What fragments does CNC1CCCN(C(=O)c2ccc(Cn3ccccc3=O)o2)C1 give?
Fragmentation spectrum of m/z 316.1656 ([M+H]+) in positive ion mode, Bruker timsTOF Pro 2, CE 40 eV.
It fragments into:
DOMINANT (above 30% of base peak): 109.029 [C6H5O2+],139.087 [C7H11N2O+]. INTERMEDIATE (5-30%): 82.065 [C5H8N+],83.073 [C5H9N+],84.081 [C5H10N+],95.049 [C6H7O+],96.081 [C6H10N+],110.060 [C6H8NO+],111.056 [C5H7N2O+],111.092 [C6H11N2+],127.087 [C6H11N2O+],162.092 [C10H12NO+],192.103 [C11H14NO2+]. MINOR (below 5%): 81.034 [C5H5O+],203.118 [C12H15N2O+].
